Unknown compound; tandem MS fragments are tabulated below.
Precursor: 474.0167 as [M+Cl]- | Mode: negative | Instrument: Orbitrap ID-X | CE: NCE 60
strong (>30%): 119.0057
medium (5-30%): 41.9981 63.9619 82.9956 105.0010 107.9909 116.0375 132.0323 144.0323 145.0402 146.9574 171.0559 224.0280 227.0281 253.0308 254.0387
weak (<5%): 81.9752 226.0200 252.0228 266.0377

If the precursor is [M+Cl]-, then M = 474.0167 - 34.9694 = 439.0473 Da.
How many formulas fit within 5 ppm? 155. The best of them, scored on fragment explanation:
C18H15F2N3O4S2 +0.2 ppm, 100%
C16H9F4N7O2S -0.4 ppm, 97%
C10H17ClF3N7O3S2 -0.4 ppm, 100%
C14H20ClFN5O2PS2 +1.0 ppm, 100%
Fragment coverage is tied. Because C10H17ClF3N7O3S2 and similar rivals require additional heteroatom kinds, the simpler C18H15F2N3O4S2 is chosen (+0.2 ppm; RDBE 12).
Fragment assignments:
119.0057 C3HF2N2O-, loss of C15H14ClNO3S2
116.0375 C7H4N2-, loss of C11H11ClF2NO4S2
107.9909 C5H2NS-, loss of C13H13ClF2N2O4S
105.0010 C3H5O2S-, loss of C15H10ClF2N3O2S
82.9956 C4H3S-, loss of C14H12ClF2N3O4S
Observed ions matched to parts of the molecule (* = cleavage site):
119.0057 *c1noc(C(F)F)n1
105.0010 *CC(C)S(*)(=O)=O
82.9956 *c1ccsc1*
Hence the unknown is CC1CC(NC(=O)c2ccc(-c3noc(C(F)F)n3)cc2)c2ccsc2S1(=O)=O, corresponding to C18H15F2N3O4S2.
